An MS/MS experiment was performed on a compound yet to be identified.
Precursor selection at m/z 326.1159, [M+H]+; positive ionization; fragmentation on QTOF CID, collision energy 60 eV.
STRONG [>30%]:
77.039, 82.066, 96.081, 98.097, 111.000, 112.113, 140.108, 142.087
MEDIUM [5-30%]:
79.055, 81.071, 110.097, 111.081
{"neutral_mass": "325.1081", "precursor_ion": "C16H21ClNO4+", "fragments": "142.087 C7H12NO2+, 140.108 C8H14NO+, 112.113 C7H14N+, 111.000 C6H4Cl+, 98.097 C6H12N+, 96.081 C6H10N+, 82.066 C5H8N+, 77.039 C6H5+", "diagnostic_ions": "77.039 = phenyl", "formula": "C16H20ClNO4", "rdbe": "7", "groups": "carboxylic acid, amide, benzene ring, aryl chloride", "name": "2-{1-[2-(2-chlorophenoxy)acetyl]azepan-4-yl}acetic acid", "smiles": "O=C(O)CC1CCCN(C(=O)COc2ccccc2Cl)CC1"}
